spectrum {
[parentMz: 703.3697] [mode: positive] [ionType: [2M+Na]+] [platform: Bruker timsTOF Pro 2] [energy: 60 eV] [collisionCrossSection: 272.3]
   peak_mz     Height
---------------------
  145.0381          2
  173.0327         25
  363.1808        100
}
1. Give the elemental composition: C19H24N4O2
2. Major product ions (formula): 173.0327 C7H6N2NaO2+
3. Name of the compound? N-[cyclohexyl(pyridin-3-yl)methyl]-5,6-dimethyl-3-oxo-3,4-dihydropyrazine-2-carboxamide
4. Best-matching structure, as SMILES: C(=O)(NC(c1cccnc1)C1CCCCC1)c1nc(C)c(C)[nH]c1=O
